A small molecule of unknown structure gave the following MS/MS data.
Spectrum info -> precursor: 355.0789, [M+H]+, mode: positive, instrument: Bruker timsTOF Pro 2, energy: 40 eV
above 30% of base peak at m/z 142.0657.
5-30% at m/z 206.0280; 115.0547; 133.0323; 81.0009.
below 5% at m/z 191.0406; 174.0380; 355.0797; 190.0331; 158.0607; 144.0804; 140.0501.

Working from [M+H]+: M = 355.0789 - 1.0073 = 354.0716 Da.
Formula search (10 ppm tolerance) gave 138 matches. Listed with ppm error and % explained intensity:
C10H13F3N6O3S -1.6 ppm, 100%
C12H11FN6O6 -2.2 ppm, 100%
C8H7F5N10O -2.3 ppm, 100%
C15H18N2O4S2 +2.3 ppm, 100%
The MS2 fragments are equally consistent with C15H18N2O4S2 and with C12H11FN6O6; C15H18N2O4S2 is the formula (+2.3 ppm, RDBE 8).
Product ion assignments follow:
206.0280 C10H8NO2S+, loss of C5H11NO2S
142.0657 C10H8N+, loss of C5H11NO4S2
133.0323 C5H9O2S+, loss of C10H10N2O2S
81.0009 CH5O2S+, loss of C14H14N2O2S
These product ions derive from Cc1cnc2c(S(=O)(=O)NCC3(S(C)(=O)=O)CC3)cccc2c1, molecular formula C15H18N2O4S2.
